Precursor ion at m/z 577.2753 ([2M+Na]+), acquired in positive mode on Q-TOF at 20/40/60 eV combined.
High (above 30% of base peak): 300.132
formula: C14H19N3O3
precursor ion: C28H38N6NaO6+
